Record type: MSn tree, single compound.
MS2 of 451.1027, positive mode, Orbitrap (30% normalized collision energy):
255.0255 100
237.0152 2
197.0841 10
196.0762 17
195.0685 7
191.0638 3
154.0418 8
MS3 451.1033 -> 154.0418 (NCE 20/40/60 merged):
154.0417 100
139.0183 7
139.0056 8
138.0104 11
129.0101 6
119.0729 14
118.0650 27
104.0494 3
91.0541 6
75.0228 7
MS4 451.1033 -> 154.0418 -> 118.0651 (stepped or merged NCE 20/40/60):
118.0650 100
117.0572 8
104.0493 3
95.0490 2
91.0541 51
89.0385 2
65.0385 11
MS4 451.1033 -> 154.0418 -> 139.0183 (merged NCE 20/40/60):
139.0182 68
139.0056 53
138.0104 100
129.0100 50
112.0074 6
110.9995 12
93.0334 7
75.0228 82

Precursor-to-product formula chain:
C20H24ClN4O2S2+ -(C12H15N3O2S2)-> C8H9ClN+ -(ClH)-> C8H8N+
C20H24ClN4O2S2+ -(C12H15N3O2S2)-> C8H9ClN+ -(CH3)-> C7H6ClN+
Adduct	[M+H]+
Formula	C20H23ClN4O2S2
Class	Piperazines
Smiles	Cc1cc(-c2c(C)sc(C)c2S(=O)(=O)N2CCN(c3cccc(Cl)c3)CC2)n[nH]1
Name	1-(3-CHLOROPHENYL)-4-{[2,5-DIMETHYL-4-(3-METHYL-1H-PYRAZOL-5-YL)THIOPHEN-3-YL]SULFONYL}PIPERAZINE
